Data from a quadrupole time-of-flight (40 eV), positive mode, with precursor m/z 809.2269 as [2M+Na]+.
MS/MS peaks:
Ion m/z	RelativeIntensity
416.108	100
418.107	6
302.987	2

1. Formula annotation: C18H23N3O3S2
2. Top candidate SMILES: C1(C)CCC(NC(=O)CS(=O)(=O)Cc2nnc(-c3ccccc3)s2)CC1
